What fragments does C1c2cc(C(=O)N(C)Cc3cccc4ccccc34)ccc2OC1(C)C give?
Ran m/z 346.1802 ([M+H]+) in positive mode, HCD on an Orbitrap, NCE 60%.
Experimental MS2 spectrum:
[81.0332, 0.05]; [141.0695, 1.00]; [175.0753, 0.11]; [266.1287, 0.02]
